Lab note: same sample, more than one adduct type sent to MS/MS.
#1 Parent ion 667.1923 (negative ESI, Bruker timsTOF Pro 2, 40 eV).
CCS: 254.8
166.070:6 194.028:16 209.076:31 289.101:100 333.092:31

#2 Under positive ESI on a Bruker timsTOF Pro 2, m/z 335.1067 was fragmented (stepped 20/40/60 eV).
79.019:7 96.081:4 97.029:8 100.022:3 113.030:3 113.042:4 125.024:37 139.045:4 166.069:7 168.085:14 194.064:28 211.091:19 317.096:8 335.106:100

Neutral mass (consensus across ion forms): 334.0998 from 667.1923 as [2M-H]-; 334.0994 from 335.1067 as [M+H]+
formula	C16H18N2O4S
fragments	from the [2M-H]- precursor, 289.101 C15H17N2O2S-; 209.076 C10H13N2OS-; 166.070 C9H12NS-
smiles	C(NC(=O)c1sc(C2CCCC2)nc1C)c1ccc(C(=O)O)o1
